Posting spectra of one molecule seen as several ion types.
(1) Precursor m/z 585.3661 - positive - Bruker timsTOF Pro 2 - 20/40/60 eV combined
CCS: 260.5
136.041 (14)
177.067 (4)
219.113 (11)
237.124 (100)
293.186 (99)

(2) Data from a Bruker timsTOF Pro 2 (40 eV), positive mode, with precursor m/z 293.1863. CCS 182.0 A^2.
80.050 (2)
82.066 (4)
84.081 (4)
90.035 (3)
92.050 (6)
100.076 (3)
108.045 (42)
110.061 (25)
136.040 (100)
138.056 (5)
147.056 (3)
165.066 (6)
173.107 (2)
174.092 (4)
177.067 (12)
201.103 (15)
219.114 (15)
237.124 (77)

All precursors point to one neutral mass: 292.1794 from 585.3661 as [2M+H]+; 292.1790 from 293.1863 as [M+H]+.
Question: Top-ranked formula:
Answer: C16H24N2O3
Question: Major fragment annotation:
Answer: from the [M+H]+ precursor, 237.124 C12H17N2O3+; 219.114 C12H15N2O2+; 136.040 C7H6NO2+; 110.061 C6H8NO+; 108.045 C6H6NO+
Question: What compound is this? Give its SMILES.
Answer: Cc1cc(C(=O)N2CCC(OC(C)(C)C)CC2)cc(O)n1
Question: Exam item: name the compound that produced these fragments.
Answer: 4-[4-(tert-butoxy)piperidine-1-carbonyl]-6-methylpyridin-2-ol
